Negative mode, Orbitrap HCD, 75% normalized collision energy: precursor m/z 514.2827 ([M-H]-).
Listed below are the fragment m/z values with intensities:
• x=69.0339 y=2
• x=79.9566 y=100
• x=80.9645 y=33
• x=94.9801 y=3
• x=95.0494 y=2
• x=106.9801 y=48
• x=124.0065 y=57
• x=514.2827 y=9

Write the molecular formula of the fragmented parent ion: C26H44NO7S-. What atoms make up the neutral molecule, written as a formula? C26H45NO7S. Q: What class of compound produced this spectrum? Steroids and steroid derivatives. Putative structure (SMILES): CC(CCC(=O)NCCS(=O)(=O)O)C1CCC2C3C(O)CC4CC(O)CCC4(C)C3CC(O)C12C.
